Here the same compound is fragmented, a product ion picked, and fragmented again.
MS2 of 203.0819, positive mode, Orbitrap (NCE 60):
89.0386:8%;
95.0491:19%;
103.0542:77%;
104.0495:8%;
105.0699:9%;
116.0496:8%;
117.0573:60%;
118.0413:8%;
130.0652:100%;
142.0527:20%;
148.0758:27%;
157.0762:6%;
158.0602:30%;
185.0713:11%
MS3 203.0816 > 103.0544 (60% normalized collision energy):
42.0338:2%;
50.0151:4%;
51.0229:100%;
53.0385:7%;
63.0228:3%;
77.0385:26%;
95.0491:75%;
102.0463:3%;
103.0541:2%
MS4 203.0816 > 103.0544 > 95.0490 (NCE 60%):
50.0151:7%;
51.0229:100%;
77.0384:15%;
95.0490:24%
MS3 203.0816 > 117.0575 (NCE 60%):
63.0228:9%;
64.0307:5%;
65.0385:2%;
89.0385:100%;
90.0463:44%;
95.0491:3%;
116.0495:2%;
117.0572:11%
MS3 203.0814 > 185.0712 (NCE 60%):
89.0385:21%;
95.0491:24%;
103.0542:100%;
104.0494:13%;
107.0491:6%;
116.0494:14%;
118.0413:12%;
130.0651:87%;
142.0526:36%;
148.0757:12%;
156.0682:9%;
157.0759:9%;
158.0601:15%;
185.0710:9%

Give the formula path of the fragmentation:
C11H11N2O2+ -(C3H4N2O2)-> C8H7+
C11H11N2O2+ -(H2O)-> C11H9N2O+
adduct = [M+H]+
formula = C11H10N2O2
smiles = Cc1ccc(-n2ccnc2)c(C(=O)O)c1
